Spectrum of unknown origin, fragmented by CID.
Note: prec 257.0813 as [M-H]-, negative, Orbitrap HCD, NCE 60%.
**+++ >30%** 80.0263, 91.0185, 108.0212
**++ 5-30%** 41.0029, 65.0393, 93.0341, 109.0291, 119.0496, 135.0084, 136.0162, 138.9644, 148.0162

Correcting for [M-H]-, the parent compound comes out at 257.0813 + 1.0073 = 258.0886 Da.
Candidates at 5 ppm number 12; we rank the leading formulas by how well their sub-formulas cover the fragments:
C10H15ClN4O2 +0.9 ppm, 98%
C9H15N4O3P +1.5 ppm, 98%
C15H14O4 -2.5 ppm, 98%
Coverage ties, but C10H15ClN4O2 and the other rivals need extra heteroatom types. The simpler C15H14O4 is right (-2.5 ppm; RDBE 9).
Assign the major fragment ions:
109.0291 C6H5O2-, loss of C9H8O2
108.0212 C6H4O2-, loss of C9H9O2
93.0341 C6H5O-, loss of C9H8O3
91.0185 C6H3O-, loss of C9H10O3
80.0263 C5H4O-, loss of C10H9O3
Product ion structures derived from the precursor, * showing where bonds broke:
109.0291 *c1ccc(O)cc1O
108.0212 *c1ccc(O)cc1O
93.0341 *c1ccc(O)cc1
91.0185 *c1ccc(O)cc1
Our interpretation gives O-Desmethylangolensin (C15H14O4): c1cc(O)ccc1C(C)C(=O)c1ccc(O)cc1O
